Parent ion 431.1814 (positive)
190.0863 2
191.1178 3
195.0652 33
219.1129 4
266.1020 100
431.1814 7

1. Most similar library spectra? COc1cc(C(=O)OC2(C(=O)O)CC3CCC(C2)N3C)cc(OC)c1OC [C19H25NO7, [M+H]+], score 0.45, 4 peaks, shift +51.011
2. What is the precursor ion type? [M+H]+
3. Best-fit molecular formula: C22H26N2O7
4. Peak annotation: 266.1020 C13H16NO5+, 219.1129 C12H15N2O2+, 195.0652 C10H11O4+
5. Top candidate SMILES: c1c(C(=O)NCCC(=O)NC(Cc2ccccc2)C(=O)O)cc(OC)c(OC)c1OC
6. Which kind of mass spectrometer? Orbitrap ID-X
7. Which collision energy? 15% (normalized)
